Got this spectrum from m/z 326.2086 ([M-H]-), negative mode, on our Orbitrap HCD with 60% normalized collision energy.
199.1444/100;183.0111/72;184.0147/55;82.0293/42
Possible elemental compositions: C16H29N3O4 (+0.2 ppm), C9H29N9O2S (-1.9 ppm), C19H28F3N (-4.6 ppm), C9H26FN9O3 (+4.9 ppm); 10 CHNOPSFCl formulas within 5 ppm
State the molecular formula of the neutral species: C16H29N3O4
Precursor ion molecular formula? C16H28N3O4-
Which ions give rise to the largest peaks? 199.1444 C10H19N2O2-; 82.0293 C4H4NO-
Propose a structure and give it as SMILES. CC(C)CC(C(=O)O)N1CCN(C(=O)CN2CCOCC2)CC1
